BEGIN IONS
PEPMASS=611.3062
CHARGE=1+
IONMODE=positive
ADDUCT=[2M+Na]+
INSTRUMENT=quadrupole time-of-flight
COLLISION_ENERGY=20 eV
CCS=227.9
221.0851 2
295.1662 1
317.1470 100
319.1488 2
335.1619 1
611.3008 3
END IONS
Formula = C15H22N2O4
Fragments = 317.1470 C15H22N2NaO4+
